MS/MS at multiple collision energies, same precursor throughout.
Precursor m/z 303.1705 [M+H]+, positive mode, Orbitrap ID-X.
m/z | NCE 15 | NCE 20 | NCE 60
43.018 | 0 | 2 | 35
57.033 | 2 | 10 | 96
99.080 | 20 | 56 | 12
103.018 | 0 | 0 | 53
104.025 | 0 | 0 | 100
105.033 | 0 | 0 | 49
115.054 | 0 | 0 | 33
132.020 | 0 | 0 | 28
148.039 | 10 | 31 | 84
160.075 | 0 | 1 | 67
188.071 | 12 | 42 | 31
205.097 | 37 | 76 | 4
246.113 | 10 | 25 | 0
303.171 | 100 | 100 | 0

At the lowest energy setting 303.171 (C17H23N2O3+) is the base peak; at the highest, 104.025 (C7H4O+) is.
What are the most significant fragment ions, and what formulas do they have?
246.113 C14H16NO3+; 205.097 C11H13N2O2+; 188.071 C11H10NO2+; 160.075 C10H10NO+; 148.039 C8H6NO2+; 132.020 C8H4O2+; 105.033 C7H5O+; 104.025 C7H4O+
Elemental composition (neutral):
C17H22N2O3
Structural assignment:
CC1(NC(=O)c2ccc(C(=O)NC3CC3)cc2)CCCOC1
